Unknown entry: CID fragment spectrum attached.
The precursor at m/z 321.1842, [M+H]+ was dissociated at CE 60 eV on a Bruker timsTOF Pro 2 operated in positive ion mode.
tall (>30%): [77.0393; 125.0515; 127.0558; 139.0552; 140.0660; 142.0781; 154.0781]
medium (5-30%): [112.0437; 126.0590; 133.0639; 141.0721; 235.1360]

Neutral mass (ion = [M+H]+): 321.1842 - 1.0073 = 320.1769 Da.
The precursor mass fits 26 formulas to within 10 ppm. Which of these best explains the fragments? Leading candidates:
C12H22F2N6O2 -1.0 ppm, 86%
C13H26FN4O2P -2.6 ppm, 88%
C15H21FN6O +2.6 ppm, 94%
C18H20N6 +6.2 ppm, 72%
C12H25FN6OS -7.9 ppm, 86%
Formula C15H21FN6O matches the most product ion signal (+2.6 ppm, 8 rings plus double bonds).
Working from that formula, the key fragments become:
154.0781 C7H9FN3+, loss of C8H13N3O
142.0781 C6H9FN3+, loss of C9H13N3O
126.0590 C6H7FN2+, loss of C9H15N4O
125.0515 C6H6FN2+, loss of C9H16N4O
112.0437 C5H5FN2+, loss of C10H17N4O
Portions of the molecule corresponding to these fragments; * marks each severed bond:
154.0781 *CN(*)c1ncnc(CC)c1F
142.0781 *N(*)c1ncnc(CC)c1F
126.0590 *c1ncnc(CC)c1F
125.0515 *c1ncnc(CC)c1F
Identified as CCc1ncnc(N2CCCCC2c2nc(COC)n[nH]2)c1F (molecular formula C15H21FN6O).
